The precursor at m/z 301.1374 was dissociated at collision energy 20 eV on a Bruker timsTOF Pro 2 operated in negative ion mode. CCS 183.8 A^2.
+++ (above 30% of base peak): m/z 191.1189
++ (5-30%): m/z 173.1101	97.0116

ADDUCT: [M-H]-
NEUTRAL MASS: 302.1453
CANDIDATE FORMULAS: C17H22N2OS (-2.0 ppm), C12H20ClFN6 (+8.2 ppm), C11H24F2N2O3S (-9.6 ppm); 33 CHNOPSFCl formulas within 10 ppm
FORMULA: C17H22N2OS
FRAGMENTS: 191.1189 C11H15N2O-; 173.1101 C11H13N2-; 97.0116 C5H5S-
SMILES: Cc1cc(C)cc(NC(C)C(=O)NCCc2cccs2)c1
